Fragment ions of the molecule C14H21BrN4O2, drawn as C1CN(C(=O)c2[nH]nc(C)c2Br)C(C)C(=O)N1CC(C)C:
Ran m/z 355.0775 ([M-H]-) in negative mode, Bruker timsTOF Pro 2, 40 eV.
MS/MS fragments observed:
78.919/490[Br-] 114.056/46[C5H8NO2-] 117.930/112 143.946/308[C4H3BrN-] 158.957/999[C4H4BrN2-] 169.099/39[C8H13N2O2-] 176.047/48[C8H6N3O2-] 180.091/33[C9H12N2O2-] 184.971/77 185.944/55[C5H3BrN2O-] 227.979/82[C7H7BrN3O-] 254.964/70[C8H6BrN3O2-] 256.010/66[C9H11BrN3O-] 258.025/95[C9H13BrN3O-] 275.151/67[C14H19N4O2-] 355.078/154[C14H20BrN4O2-]
CCS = 179.6
